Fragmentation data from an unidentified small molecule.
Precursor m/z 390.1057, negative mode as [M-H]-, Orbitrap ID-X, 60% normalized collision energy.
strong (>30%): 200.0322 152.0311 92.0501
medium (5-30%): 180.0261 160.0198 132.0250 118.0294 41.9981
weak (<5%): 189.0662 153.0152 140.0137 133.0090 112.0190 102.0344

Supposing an [M-H]- ion, M works out to 390.1057 + 1.0073 = 391.1130 Da.
formula_candidates=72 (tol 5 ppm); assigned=C19H16F3N3O3; error=-3.6 ppm; rdbe=12
So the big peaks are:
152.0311 C8H4F2N-, loss of C11H11FN2O3
118.0294 C7H4NO-, loss of C12H11F3N2O2
92.0501 C6H6N-, loss of C13H9F3N2O3
41.9981 CNO-, loss of C18H15F3N2O2; cyanate
Substructures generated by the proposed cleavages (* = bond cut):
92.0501 *Nc1ccc(*)cc1
Assigned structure c1(NC(=O)c2cc3c(C(F)(F)F)cc(C)nc3o2)ccc(C(=O)NCC)cc1; molecular formula C19H16F3N3O3.
